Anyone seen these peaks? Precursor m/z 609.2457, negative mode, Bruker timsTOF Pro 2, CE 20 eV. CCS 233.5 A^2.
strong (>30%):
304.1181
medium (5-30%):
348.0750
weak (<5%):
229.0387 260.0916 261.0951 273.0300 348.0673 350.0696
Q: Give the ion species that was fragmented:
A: [2M-H]-
Q: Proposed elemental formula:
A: C16H19NO5
Q: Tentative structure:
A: Cc1ccc(C)c2c(C)c(C(=O)NC(C(=O)O)C(C)O)oc12
